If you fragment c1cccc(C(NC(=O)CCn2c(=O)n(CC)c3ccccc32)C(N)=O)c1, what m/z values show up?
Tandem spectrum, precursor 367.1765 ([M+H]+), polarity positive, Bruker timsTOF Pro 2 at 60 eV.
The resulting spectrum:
ProductMz: 106.066 119.061 135.056 147.056 147.092 163.088 175.087
height: 0.05 0.42 0.03 0.31 0.07 0.10 1.00
ann: [C7H8N+] [C7H7N2+] [C7H7N2O+] [C8H7N2O+] [C9H11N2+] [C9H11N2O+] [C10H11N2O+]
Collision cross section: 190.0
